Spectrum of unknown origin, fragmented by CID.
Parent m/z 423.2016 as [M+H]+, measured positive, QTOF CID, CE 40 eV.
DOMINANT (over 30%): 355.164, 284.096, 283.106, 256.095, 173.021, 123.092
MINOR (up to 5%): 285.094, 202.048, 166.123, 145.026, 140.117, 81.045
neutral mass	422.1930
precursor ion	C21H26F3N4O2+
fragments	355.164 C18H22F3N2O2+, 283.106 C14H14F3N2O+, 256.095 C13H13F3NO+, 173.021 C8H4F3O+, 123.092 C7H11N2+
formula	C21H25F3N4O2
rdbe	10
groups	amide; benzene ring; piperidine; pyrazole; trifluoromethyl
smiles	C1(C(=O)NCC(C)Cn2cccn2)CCN(C(=O)c2ccc(C(F)(F)F)cc2)CC1
